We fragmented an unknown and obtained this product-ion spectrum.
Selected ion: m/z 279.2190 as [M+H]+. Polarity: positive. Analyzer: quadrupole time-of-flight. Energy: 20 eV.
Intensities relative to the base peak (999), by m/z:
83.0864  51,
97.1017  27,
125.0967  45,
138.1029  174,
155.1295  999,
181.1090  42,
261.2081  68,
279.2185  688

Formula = C15H26N4O
Smiles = CC(C)(C)c1nc(CNC(=O)CC(C)(C)C2CC2)n[nH]1
Name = N-[(5-tert-butyl-1H-1,2,4-triazol-3-yl)methyl]-3-cyclopropyl-3-methylbutanamide
